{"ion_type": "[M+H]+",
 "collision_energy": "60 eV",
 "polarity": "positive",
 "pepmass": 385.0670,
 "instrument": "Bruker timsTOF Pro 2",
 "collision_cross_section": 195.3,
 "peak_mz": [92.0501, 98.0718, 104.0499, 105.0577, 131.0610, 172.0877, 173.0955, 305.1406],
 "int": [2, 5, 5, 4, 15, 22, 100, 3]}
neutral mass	384.0586
precursor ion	C18H18BrN4O+
fragments	172.0877 C10H10N3+; 104.0499 C7H6N+; 98.0718 C4H8N3+
formula	C18H17BrN4O
rdbe	12
groups	amide, benzene ring, aryl bromide
smiles	c1(C)nc(C)nn1-c1ccc(C(=O)Nc2ccc(C)cc2Br)cc1
